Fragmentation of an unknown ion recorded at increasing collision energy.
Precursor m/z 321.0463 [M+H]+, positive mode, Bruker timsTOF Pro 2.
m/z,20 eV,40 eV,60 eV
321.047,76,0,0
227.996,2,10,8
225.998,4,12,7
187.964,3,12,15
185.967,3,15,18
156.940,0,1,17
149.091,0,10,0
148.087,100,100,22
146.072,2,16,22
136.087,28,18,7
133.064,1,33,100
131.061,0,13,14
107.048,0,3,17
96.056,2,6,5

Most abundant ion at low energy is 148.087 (C8H10N3+); at high energy it is 133.064 (C7H7N3+).
{"fragments": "225.998 C8H9BrN3+, 185.967 C5H5BrN3+, 156.940 C4H2BrN2+, 148.087 C8H10N3+, 146.072 C8H8N3+, 136.087 C7H10N3+, 133.064 C7H7N3+, 131.061 C8H7N2+", "formula": "C12H13BrN6", "smiles": "Nc1ccc(C2CCCN2c2ncc(Br)cn2)nn1"}
